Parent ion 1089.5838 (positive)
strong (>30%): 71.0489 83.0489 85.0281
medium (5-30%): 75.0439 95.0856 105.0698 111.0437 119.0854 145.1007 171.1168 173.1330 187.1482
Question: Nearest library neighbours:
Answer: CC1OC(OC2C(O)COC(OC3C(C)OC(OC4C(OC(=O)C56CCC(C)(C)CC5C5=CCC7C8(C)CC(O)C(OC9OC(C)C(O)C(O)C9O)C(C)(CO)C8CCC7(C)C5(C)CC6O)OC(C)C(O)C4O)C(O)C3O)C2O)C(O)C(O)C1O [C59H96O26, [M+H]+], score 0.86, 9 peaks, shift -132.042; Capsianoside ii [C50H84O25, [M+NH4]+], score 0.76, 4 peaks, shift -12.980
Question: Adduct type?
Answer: [M+H]+
Question: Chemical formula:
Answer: C54H88O22
Question: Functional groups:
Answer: alcohol, glycoside
Question: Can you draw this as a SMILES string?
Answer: CC1OC(OC2C(OC3CCC4(C)C(CCC5(C)C4C=CC46OCC7(CCC(C)(C)CC74)C(OC4OC(C)C(O)C(O)C4O)CC56C)C3(C)CO)OC(CO)C(O)C2OC2OC(CO)C(O)C(O)C2O)C(O)C(O)C1O
Question: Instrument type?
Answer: Orbitrap ID-X
Question: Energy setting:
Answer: NCE 60%
